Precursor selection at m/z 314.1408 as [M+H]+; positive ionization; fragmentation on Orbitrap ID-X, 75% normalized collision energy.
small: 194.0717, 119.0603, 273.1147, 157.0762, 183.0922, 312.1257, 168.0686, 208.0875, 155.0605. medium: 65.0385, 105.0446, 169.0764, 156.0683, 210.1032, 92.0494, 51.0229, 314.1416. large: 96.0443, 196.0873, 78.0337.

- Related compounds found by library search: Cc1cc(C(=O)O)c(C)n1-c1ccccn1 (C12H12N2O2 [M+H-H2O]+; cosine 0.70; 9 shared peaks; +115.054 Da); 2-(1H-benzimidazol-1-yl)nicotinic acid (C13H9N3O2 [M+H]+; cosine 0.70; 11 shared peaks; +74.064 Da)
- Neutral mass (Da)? 313.1327
- Which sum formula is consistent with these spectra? C19H15N5
- Sum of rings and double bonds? 15
- Inferred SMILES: c1cccc(-c2nc3c(c(-n4ccc5cnccc54)n2)CCC3)n1
